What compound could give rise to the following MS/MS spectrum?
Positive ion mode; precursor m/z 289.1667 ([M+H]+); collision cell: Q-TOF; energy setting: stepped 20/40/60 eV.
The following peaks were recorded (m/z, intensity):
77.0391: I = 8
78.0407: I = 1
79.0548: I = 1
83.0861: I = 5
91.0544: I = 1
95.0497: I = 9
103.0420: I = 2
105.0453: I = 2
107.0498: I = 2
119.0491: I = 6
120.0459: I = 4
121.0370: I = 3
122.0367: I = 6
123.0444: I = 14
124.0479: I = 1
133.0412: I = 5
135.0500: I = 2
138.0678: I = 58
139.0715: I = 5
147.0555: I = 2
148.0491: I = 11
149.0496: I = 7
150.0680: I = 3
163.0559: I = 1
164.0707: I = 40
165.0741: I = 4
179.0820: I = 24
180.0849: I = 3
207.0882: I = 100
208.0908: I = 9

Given [M+H]+, one obtains M = 289.1667 - 1.0073 = 288.1594 Da.
Candidates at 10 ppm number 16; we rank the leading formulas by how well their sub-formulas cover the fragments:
C15H20N4O2 +2.8 ppm, 89%
C8H20N10S +0.4 ppm, 88%
C8H17FN10O +8.1 ppm, 88%
C10H21ClN8 +5.7 ppm, 83%
C13H25N2O3P -3.0 ppm, 65%
The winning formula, C15H20N4O2, shows a +2.8 ppm deviation and RDBE 8.
Breaking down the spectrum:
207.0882 C9H11N4O2+, loss of C6H10
123.0444 C7H7O2+, loss of C8H14N4
119.0491 C8H7O+, loss of C7H14N4O
95.0497 C6H7O+, loss of C9H14N4O
83.0861 C6H11+, loss of C9H10N4O2
77.0391 C6H5+, loss of C9H16N4O2; phenyl
Fragmentation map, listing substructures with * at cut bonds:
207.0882 *n1nnc(-c2ccc(OC)c(OC)c2)n1
83.0861 *CC1(C)CCC1
Annotation: COc1ccc(-c2nnn(CC3(C)CCC3)n2)cc1OC, C15H20N4O2
